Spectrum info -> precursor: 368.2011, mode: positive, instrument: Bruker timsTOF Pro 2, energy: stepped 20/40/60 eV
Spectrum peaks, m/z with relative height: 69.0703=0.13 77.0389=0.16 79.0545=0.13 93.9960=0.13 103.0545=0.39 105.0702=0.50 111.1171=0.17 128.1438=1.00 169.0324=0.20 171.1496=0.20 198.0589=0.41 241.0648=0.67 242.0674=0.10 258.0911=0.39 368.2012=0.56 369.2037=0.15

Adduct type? [M+H]+
Determine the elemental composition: C18H29N3O3S
Detected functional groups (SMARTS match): sulfonamide; urea; benzene ring
2D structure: CNS(=O)(=O)c1cccc(C(C)NC(=O)NC2CCC(C)(C)CC2)c1
